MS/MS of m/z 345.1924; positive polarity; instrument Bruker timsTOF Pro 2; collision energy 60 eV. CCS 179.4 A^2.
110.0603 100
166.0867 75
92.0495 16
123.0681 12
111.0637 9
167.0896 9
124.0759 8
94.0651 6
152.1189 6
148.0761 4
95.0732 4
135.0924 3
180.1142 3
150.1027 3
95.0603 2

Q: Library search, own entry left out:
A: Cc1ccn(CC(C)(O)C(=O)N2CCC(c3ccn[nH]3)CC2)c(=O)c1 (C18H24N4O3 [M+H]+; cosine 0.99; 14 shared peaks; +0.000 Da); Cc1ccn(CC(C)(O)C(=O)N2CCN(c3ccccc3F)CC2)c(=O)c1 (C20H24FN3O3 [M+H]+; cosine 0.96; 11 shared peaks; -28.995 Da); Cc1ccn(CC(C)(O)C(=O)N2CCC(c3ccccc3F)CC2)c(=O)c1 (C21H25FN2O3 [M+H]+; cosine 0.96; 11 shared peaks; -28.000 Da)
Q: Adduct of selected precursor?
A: [M+H]+
Q: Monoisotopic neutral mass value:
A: 344.1848
Q: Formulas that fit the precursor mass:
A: C18H24N4O3 (+0.8 ppm), C9H29N8O2PS (-6.0 ppm), C13H30F2N4S2 (-8.3 ppm), C13H22F2N8O (-9.7 ppm); 44 CHNOPSFCl formulas within 10 ppm
Q: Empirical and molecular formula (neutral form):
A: C18H24N4O3
Q: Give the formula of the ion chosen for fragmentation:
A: C18H25N4O3+
Q: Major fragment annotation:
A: 166.0867 C9H12NO2+; 110.0603 C6H8NO+; 92.0495 C6H6N+
Q: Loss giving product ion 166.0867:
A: C9H13N3O
Q: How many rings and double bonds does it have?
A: 9
Q: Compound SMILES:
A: Cc1ccn(CC(C)(O)C(=O)N2CCC(c3c[nH]cn3)CC2)c(=O)c1
Q: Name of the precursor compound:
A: 1-{2-hydroxy-3-[4-(1H-imidazol-4-yl)piperidin-1-yl]-2-methyl-3-oxopropyl}-4-methyl-1,2-dihydropyridin-2-one
